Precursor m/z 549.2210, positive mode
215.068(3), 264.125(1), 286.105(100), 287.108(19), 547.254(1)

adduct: [2M+Na]+
formula: C14H17NO4
rdbe: 7
smiles: COc1ccccc1C1CC1C(=O)NC(C)C(=O)O
name: (2R)-2-{[2-(2-methoxyphenyl)cyclopropyl]formamido}propanoic acid
instrument: Bruker timsTOF Pro 2
collision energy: 20/40/60 eV combined
ccs: 215.1
